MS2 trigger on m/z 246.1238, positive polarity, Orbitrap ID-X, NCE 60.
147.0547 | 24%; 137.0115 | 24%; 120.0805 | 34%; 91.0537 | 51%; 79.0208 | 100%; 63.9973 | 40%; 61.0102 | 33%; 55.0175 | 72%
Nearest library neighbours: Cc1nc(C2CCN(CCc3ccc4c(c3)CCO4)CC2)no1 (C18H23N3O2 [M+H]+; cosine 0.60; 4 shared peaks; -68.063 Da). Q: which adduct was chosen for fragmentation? [M+H-H2O]+. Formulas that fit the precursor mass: C13H17N3O3 (+0.4 ppm), C11H19F2N3S (+1.2 ppm), C8H18ClN7O (+3.6 ppm), C10H18FN3O4 (-4.0 ppm), C7H18N7O2P (+4.3 ppm). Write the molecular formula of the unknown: C13H17N3O3. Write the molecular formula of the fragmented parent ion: C13H16N3O2+. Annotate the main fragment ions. 147.0547 C8H7N2O+; 120.0805 C8H10N+; 55.0175 C3H3O+. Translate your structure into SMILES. Cn1nccc1C1C(C(=O)O)CCC(=O)N1C1CC1.
